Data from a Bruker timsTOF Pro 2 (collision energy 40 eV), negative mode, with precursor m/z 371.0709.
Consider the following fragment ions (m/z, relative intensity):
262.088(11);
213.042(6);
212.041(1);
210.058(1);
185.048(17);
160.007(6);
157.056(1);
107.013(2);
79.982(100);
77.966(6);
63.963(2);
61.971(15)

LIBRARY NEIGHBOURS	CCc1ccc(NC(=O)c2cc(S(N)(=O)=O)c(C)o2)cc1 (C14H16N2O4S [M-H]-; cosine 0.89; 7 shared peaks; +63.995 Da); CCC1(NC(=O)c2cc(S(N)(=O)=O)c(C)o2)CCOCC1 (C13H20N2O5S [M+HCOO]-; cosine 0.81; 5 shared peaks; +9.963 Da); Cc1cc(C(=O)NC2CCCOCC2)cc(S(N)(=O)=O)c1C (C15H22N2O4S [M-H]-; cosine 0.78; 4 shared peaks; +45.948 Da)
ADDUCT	[M-H]-
CANDIDATE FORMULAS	C18H16N2O5S (+0.5 ppm), C21H15F3OS (-3.7 ppm), C12H22Cl2F4N2S (-9.4 ppm); 166 CHNOPSFCl formulas within 10 ppm
FORMULA	C18H16N2O5S
FRAGMENTS	262.088 C17H12NO2-, 79.982 H2NO2S-, 61.971 NOS-
RDBE	12
SMILES	Cc1oc(C(=O)Nc2ccc(Oc3ccccc3)cc2)cc1S(N)(=O)=O
NAME	5-methyl-N-(4-phenoxyphenyl)-4-sulfamoylfuran-2-carboxamide
